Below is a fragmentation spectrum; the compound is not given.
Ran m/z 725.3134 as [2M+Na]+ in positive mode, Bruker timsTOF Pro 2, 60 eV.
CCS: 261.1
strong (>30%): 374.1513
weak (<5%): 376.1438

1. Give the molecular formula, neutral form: C17H25N3O3S
2. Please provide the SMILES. Cc1ccsc1C1CC1C(=O)N1CCOC(CN(C)CC(N)=O)C1
